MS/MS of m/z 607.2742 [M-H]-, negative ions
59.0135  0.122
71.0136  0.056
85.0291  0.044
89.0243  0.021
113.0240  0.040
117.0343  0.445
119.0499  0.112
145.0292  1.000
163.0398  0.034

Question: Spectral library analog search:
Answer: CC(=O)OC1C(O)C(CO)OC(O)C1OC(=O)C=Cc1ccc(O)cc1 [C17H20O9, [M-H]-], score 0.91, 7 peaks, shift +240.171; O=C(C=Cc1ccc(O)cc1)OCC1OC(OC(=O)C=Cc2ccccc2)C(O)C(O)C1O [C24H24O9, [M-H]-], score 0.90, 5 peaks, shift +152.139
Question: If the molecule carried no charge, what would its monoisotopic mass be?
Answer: 608.2833
Question: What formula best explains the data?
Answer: C31H44O12
Question: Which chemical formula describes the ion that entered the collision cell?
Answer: C31H43O12-
Question: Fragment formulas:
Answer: 145.0292 C9H5O2-; 117.0343 C8H5O-; 59.0135 C2H3O2-
Question: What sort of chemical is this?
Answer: Prenol lipids / Terpene glycosides
Question: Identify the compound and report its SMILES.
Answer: CC(C)=CCCC(C)=CCOC1OC(CO)C(OC(=O)C=Cc2ccc(O)cc2)C(OC2OC(C)C(O)C(O)C2O)C1O
Question: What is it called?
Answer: ligurobustoside C
Question: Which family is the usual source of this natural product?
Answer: Oleaceae
Question: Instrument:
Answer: Orbitrap ID-X
Question: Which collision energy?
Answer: NCE 60%
